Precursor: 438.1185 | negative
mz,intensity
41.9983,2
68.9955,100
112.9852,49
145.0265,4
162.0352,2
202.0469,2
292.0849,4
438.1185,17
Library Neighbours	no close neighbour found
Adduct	[M-H]-
Neutral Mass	439.1274
Formula	C21H21ClF3N3O2
Fragments	292.0849 C14H15ClN3O2-; 145.0265 C7H4F3-; 68.9955 CF3-
Diagnostic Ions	41.9983 = cyanate
Smiles	O=C(CNC(=O)c1cccc(C(F)(F)F)c1)NC1CCN(Cc2ccc(Cl)cc2)C1
Name	CCR2 antagonist 4
Instrument	Orbitrap ID-X, MSn scans merged into one pseudo-MS2
Collision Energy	merged NCE 20/30/40/60
